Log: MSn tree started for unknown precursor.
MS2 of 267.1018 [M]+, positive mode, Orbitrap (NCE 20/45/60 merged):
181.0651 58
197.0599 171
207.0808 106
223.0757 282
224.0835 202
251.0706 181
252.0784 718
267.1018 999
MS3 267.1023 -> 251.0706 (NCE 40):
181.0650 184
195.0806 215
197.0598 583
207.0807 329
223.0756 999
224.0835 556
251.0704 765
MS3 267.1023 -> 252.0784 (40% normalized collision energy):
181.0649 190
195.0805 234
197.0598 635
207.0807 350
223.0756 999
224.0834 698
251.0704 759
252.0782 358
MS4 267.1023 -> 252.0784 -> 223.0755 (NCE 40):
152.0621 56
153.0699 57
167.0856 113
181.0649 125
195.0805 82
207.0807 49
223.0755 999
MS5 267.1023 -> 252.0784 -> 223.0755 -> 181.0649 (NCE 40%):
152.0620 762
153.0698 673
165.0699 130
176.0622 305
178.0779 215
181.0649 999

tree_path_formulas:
C17H15O3+ -(CH4)-> C16H11O3+
C17H15O3+ -(CH3)-> C16H12O3+ -(CHO)-> C15H11O2+ -(C2H2O)-> C13H9O+
Formula	C17H15O3+
Np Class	Shikimates and Phenylpropanoids; Flavonoids; Flavones
Smiles	COc1c(C)c(O)cc2[o+]c(-c3ccccc3)ccc12
Name	Dracorhodin
